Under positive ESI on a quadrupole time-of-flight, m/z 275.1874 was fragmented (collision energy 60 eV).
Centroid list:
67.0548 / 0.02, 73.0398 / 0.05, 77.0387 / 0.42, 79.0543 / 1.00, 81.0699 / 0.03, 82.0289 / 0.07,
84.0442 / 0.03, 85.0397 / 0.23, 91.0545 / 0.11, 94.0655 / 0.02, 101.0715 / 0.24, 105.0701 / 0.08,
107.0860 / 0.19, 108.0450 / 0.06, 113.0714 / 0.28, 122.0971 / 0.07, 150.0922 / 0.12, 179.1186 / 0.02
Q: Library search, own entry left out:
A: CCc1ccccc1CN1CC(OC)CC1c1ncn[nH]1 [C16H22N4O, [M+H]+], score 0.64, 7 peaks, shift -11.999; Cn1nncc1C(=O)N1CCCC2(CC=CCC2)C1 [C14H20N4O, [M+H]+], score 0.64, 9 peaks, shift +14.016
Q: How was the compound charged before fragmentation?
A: [M+H]+
Q: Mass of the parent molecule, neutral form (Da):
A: 274.1794
Q: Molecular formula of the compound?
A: C15H22N4O
Q: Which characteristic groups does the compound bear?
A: urea, imidazole
Q: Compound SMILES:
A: O=C(NCCCn1ccnc1)N1CC2C3CCC(C3)C21
